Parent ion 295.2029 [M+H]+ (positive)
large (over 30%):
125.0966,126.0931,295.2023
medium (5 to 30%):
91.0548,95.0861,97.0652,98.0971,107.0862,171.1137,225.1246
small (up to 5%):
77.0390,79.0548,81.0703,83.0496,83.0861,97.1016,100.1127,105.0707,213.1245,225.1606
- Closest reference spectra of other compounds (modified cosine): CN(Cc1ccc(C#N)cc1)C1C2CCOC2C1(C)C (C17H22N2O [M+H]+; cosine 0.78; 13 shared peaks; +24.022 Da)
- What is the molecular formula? C16H26N2O3
- Can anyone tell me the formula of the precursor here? C16H27N2O3+
- Give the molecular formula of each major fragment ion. 225.1246 C11H17N2O3+, 126.0931 C7H12NO+, 125.0966 C8H13O+, 107.0862 C8H11+, 98.0971 C6H12N+
- how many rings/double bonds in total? 5
- Functional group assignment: amide; pyrrolidine
- Annotation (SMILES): CCC1CCCN1C(=O)C(=O)NC1C2CCOC2C1(C)C
- Identify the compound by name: N-{7,7-dimethyl-2-oxabicyclo[3.2.0]heptan-6-yl}-2-(2-ethylpyrrolidin-1-yl)-2-oxoacetamide
- Instrument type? Bruker timsTOF Pro 2
- Collision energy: stepped 20/40/60 eV
